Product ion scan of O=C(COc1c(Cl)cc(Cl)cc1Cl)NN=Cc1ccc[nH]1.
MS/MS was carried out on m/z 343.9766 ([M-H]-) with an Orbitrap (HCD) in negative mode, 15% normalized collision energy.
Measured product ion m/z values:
large, above 30% of base peak | 194.917 [C6H2Cl3O-]
medium, 5-30% | 179.028
small, below 5% | 251.939 [C8H5Cl3NO2-]
